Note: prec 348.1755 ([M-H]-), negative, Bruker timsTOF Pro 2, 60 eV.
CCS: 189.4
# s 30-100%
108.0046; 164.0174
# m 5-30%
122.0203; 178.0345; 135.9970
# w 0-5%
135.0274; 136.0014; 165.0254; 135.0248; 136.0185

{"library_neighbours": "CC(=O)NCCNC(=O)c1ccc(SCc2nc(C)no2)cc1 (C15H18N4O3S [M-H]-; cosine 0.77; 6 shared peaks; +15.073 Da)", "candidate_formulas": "C18H27N3O2S (+1.1 ppm), C15H28FN3O3S (-2.2 ppm), C12H27ClF3N5O (-8.2 ppm), C13H25ClFN7O (+9.9 ppm), C15H28F5NS (-10.0 ppm); 40 CHNOPSFCl formulas within 10 ppm", "formula": "C18H27N3O2S", "precursor_ion": "C18H26N3O2S-", "fragments": "178.0345 C9H8NOS-; 164.0174 C8H6NOS-; 108.0046 C6H4S-", "smiles": "CC(C)Sc1ccc(C(=O)NCCCN2CCCC2C(N)=O)cc1"}
